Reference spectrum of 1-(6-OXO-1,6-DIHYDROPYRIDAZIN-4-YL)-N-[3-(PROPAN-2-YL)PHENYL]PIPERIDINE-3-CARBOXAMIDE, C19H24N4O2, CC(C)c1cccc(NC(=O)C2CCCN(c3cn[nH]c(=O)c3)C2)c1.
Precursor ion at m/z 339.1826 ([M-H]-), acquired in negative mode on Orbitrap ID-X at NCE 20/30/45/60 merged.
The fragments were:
# m/z,Relative intensity,ion
339.181,100,C19H23N4O2-
136.051,53,C6H6N3O-
134.097,40,C9H12N-
192.077,28,C9H10N3O2-
83.024,13,
41.998,11,CNO-
109.040,9,C5H5N2O-
269.165,8,
296.176,6,
110.035,4,C4H4N3O-
201.102,3,C12H13N2O-
177.066,3,C9H9N2O2-
178.098,3,C9H12N3O-
150.092,3,C9H12NO-
204.077,2,C10H10N3O2-
